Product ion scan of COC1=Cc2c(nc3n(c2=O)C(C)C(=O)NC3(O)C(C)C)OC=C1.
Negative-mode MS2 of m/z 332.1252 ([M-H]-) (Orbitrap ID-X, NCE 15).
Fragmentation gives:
strong (>30%): 191.0456 246.0507 258.0505 260.0661 274.0454 288.0608 289.0687 332.1227
medium (5-30%): 41.9983 167.0823 218.0688 219.0766 245.0551 250.0583 261.0748 274.0953 289.1166 300.0968 304.1280 314.1125
